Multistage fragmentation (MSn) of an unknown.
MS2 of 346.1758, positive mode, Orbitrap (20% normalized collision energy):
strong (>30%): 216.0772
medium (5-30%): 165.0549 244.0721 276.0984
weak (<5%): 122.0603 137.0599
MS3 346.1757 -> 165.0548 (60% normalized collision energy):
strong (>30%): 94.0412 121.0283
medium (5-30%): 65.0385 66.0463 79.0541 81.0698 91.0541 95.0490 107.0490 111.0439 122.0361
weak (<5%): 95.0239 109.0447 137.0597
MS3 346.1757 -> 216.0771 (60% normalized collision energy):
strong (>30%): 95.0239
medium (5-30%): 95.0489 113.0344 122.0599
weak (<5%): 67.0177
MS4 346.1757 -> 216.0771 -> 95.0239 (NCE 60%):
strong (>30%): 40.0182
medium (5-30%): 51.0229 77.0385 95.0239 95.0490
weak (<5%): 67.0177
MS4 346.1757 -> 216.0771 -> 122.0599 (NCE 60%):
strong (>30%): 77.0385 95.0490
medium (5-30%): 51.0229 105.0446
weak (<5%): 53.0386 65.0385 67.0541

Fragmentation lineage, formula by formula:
C18H24N3O4+ -(C9H15N3O)-> C9H9O3+
C18H24N3O4+ -(C7H14O2)-> C11H10N3O2+ -(C7H7NO)-> C4H3N2O+
C18H24N3O4+ -(C7H14O2)-> C11H10N3O2+ -(C4H2N2O)-> C7H8NO+
{"adduct": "[M+H]+", "formula": "C18H23N3O4", "smiles": "CCC(CC)n1nccc1C(=O)NC(C(=O)OC)c1cccc(O)c1"}
